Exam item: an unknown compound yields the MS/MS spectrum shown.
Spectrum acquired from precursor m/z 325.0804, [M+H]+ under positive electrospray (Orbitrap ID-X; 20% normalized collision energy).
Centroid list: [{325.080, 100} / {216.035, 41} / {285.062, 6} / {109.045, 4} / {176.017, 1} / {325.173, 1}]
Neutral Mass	324.0733
Precursor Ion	C18H14FN2OS+
Fragments	285.062 C16H12FNOS+, 216.035 C11H8N2OS+, 109.045 C7H6F+
Formula	C18H13FN2OS
Groups	nitrile; thioether; benzene ring; pyridine; aryl fluoride
Smiles	N#CCSc1nccc2c(OCc3ccc(F)cc3)cccc12
